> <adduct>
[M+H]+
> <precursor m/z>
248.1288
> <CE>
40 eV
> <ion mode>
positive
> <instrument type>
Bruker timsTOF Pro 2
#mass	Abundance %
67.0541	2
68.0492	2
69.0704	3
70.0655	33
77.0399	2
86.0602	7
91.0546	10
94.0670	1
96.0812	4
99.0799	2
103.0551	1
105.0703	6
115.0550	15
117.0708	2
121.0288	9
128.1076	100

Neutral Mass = 247.1208
Candidate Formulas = C11H18FNO4 (-1.9 ppm), C14H17NO3 (+2.8 ppm), C7H14FN7O2 (+9.0 ppm); 9 CHNOPSFCl formulas within 10 ppm
Formula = C14H17NO3
Fragments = 121.0288 C7H5O2+, 115.0550 C9H7+, 91.0546 C7H7+, 86.0602 C4H8NO+, 70.0655 C4H8N+
Rdbe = 7
Name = 1-(2-cyclopropoxybenzoyl)-3-methoxyazetidine
Smiles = COC1CN(C(=O)c2ccccc2OC2CC2)C1
